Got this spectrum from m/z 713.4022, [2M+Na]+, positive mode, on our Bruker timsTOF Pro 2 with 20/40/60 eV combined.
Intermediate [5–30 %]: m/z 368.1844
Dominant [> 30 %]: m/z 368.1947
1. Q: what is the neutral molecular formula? C19H27N3O3
